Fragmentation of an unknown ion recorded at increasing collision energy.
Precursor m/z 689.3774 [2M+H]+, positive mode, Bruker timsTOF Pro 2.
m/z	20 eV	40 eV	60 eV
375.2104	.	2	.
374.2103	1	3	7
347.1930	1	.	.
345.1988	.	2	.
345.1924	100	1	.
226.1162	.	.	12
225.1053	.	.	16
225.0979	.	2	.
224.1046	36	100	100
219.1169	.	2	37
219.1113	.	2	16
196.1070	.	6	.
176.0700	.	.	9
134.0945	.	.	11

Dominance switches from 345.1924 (C18H25N4O3+) to 224.1046 (C10H14N3O3+) across the collision energy range.
MS2 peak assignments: 345.1924 C18H25N4O3+; 224.1046 C10H14N3O3+; 134.0945 C9H12N+
Give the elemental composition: C18H24N4O3
What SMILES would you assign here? Cc1cccc(NC(=O)CN(C)C(=O)c2cc(CN(C)C)on2)c1C
Compound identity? 2-(1-{5-[(dimethylamino)methyl]-1,2-oxazol-3-yl}-N-methylformamido)-N-(2,3-dimethylphenyl)acetamide
